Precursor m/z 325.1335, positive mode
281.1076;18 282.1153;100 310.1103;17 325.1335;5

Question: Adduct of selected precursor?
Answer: [M+H]+
Question: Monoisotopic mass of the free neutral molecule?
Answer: 324.1263
Question: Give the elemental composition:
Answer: C22H16N2O
Question: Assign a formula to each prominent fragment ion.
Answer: 310.1103 C21H14N2O+; 282.1153 C20H14N2+; 281.1076 C20H13N2+
Question: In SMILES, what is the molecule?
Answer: COc1ccc2[nH]c3c(-c4cccc5ccccc45)nccc3c2c1
Question: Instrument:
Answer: Orbitrap ID-X
Question: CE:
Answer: NCE 60
